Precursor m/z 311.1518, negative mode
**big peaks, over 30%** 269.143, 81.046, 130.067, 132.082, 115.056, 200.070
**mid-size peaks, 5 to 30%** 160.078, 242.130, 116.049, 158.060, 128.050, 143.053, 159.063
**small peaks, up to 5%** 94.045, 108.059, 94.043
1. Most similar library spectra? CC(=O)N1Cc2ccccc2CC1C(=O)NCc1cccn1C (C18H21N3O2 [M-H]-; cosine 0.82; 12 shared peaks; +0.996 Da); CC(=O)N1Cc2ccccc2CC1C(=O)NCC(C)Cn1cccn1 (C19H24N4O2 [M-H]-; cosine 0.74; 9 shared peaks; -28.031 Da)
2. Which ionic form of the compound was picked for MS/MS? [M-H]-
3. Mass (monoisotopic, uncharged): 312.1586
4. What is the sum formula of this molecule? C17H20N4O2
5. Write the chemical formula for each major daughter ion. 269.143 C15H17N4O-, 130.067 C9H8N-, 81.046 C4H5N2-
6. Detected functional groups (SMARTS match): amide; benzene ring; pyrazole
7. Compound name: (3S)-2-acetyl-N-[(1-methyl-1H-pyrazol-5-yl)methyl]-1,2,3,4-tetrahydroisoquinoline-3-carboxamide
8. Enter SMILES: CC(=O)N1Cc2ccccc2CC1C(=O)NCc1ccnn1C
9. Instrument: Bruker timsTOF Pro 2
10. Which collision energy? 40 eV
11. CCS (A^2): 173.9
